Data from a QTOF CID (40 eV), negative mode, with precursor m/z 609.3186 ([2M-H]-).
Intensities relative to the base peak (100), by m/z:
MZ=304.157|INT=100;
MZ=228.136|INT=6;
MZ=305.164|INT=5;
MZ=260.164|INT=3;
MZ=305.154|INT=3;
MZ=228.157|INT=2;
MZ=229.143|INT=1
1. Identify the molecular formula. C17H23NO4
2. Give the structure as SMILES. COC1CCCC(CC(=O)NCc2cccc(C(=O)O)c2)C1
